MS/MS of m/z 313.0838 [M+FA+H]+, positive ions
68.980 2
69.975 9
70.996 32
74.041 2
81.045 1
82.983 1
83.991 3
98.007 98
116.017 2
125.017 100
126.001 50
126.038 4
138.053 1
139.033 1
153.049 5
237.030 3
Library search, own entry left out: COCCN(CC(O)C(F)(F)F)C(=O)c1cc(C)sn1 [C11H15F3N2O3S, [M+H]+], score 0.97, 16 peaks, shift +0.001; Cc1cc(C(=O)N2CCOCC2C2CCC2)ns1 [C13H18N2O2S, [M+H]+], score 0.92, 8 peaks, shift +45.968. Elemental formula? C12H14N2O3S. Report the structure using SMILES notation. c1cc(C)c(CNC(=O)c2csc(COC)n2)o1. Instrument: Bruker timsTOF Pro 2. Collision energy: 60 eV. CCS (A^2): 160.5.
